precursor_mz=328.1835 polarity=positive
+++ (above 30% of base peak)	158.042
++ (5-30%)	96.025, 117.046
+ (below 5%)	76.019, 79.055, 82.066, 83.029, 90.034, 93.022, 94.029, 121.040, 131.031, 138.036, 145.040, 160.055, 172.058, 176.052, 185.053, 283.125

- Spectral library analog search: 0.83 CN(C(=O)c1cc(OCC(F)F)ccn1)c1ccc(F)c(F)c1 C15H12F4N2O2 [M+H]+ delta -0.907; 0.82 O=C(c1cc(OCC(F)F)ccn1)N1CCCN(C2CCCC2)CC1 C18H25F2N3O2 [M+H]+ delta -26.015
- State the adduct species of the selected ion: [M+H]+
- Formulas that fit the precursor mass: C9H23F2N9S (-0.9 ppm), C16H23F2N3O2 (+1.2 ppm), C11H21N9O3 (-1.6 ppm); 30 CHNOPSFCl formulas within 10 ppm
- Proposed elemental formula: C16H23F2N3O2
- Determine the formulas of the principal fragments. 158.042 C7H6F2NO+; 76.019 C5H2N+
- Compound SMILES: CN(C)CC1CCCCN1C(=O)c1cc(OCC(F)F)ccn1
- Proposed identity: ({1-[4-(2,2-difluoroethoxy)pyridine-2-carbonyl]piperidin-2-yl}methyl)dimethylamine
- Instrument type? Bruker timsTOF Pro 2
- CE: 60 eV
- CCS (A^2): 178.3
